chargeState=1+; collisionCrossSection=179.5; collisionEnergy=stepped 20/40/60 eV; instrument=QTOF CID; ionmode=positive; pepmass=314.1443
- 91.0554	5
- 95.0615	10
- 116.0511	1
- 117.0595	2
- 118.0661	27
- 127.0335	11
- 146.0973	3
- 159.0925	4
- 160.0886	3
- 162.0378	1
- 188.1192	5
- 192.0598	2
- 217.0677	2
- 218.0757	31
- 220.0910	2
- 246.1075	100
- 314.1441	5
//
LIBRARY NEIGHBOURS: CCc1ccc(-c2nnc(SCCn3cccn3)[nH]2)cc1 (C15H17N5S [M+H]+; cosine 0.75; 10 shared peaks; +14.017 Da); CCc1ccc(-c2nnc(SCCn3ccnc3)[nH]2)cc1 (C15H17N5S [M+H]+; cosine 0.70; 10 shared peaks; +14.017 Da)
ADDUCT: [M+H]+
NEUTRAL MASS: 313.1361
FORMULA: C16H19N5S
SMILES: c1(-c2ccc(C)cc2)nnc(SCCn2ccnc2)n1CC
